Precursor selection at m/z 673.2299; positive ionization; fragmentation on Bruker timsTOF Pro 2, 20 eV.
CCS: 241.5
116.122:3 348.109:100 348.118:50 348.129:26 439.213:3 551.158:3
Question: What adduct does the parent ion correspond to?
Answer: [2M+Na]+
Question: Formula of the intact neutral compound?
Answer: C13H19N5O3S
Question: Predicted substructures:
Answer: sulfonamide, imidazole, pyrazole
Question: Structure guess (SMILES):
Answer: CCn1cc(C2OCCCC2NS(=O)(=O)c2ncc[nH]2)cn1
